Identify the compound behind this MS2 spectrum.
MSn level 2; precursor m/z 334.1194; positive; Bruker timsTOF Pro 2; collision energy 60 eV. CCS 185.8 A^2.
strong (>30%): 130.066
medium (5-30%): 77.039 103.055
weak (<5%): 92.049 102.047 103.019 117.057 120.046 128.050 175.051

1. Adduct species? [M+H]+
2. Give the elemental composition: C19H15N3O3
3. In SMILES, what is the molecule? CN1C(=O)c2ccc(NC(=O)Cc3c[nH]c4ccccc34)cc2C1=O
